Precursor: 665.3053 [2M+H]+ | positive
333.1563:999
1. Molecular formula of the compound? C16H20N4O4
2. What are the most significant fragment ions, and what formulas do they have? 333.1563 C16H21N4O4+
3. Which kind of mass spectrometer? Bruker timsTOF Pro 2
4. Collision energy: 20 eV
5. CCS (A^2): 252.3
